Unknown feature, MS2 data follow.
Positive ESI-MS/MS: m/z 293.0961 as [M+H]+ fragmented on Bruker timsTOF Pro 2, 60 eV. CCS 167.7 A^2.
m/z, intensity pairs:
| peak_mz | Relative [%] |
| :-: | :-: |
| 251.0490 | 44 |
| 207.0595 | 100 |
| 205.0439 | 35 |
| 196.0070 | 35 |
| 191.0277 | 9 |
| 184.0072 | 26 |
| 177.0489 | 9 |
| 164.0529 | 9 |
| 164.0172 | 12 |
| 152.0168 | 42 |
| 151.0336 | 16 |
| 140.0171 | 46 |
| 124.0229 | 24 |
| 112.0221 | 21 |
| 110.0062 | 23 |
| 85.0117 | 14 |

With [M+H]+ as the ion type, we get M = 293.0961 - 1.0073 = 292.0888.
10 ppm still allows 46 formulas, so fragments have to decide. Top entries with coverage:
C14H16N2O3S +2.3 ppm, 100%
C9H17ClN6OS +5.2 ppm, 93%
C8H17N6O2PS +5.8 ppm, 100%
Rather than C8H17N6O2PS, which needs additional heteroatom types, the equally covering C14H16N2O3S is selected (+2.3 ppm, RDBE 8).
Breaking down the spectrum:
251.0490 C11H11N2O3S+, loss of propene (C3H6)
207.0595 C10H11N2OS+, loss of C4H6O2
205.0439 C10H9N2OS+, loss of C4H8O2
191.0277 C9H7N2OS+, loss of C5H10O2
177.0489 C9H9N2S+, loss of C5H8O3
151.0336 C7H7N2S+, loss of C7H10O3
On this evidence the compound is propan-2-yl 4-methyl-2-oxo-6-thia-1,8-diazatricyclo[7.3.0.0,3,7]dodeca-3(7),4,8-triene-5-carboxylate (C14H16N2O3S), SMILES Cc1c(C(=O)OC(C)C)sc2nc3n(c(=O)c12)CCC3.
